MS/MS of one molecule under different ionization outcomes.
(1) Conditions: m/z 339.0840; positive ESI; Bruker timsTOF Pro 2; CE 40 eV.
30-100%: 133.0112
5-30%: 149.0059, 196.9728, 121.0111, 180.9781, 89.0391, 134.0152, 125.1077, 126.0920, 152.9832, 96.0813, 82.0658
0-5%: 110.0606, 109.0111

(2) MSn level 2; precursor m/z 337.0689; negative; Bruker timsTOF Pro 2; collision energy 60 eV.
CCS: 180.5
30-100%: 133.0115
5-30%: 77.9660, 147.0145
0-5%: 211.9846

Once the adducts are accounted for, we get 338.0767 from 339.0840 as [M+H]+; 338.0762 from 337.0689 as [M-H]-.
formula	C15H18N2O3S2
fragments	from the [M-H]- precursor, 211.9846 C8H6NO2S2-; 133.0115 C8H5S-; 77.9660 NO2S-
smiles	C1C(=O)N(C)CCC1CNS(=O)(=O)c1cc2ccccc2s1
